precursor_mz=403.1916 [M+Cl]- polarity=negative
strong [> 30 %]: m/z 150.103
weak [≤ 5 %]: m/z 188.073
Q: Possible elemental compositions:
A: C21H28N4O2 (+2.6 ppm), C17H33FO7 (+3.2 ppm), C17H24N10 (+9.9 ppm); 40 CHNOPSFCl formulas within 10 ppm
Q: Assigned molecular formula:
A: C21H28N4O2
Q: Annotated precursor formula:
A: C21H28ClN4O2-
Q: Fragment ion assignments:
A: 150.103 C8H12N3-
Q: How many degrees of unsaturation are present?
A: 10
Q: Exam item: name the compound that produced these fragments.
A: 3-(1H-imidazol-2-yl)-N-[2-(oxolan-3-yl)-1-phenylethyl]piperidine-1-carboxamide
Q: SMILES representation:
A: O=C(NC(CC1CCOC1)c1ccccc1)N1CCCC(c2ncc[nH]2)C1
Q: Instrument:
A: Bruker timsTOF Pro 2
Q: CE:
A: 40 eV
Q: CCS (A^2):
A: 279.4
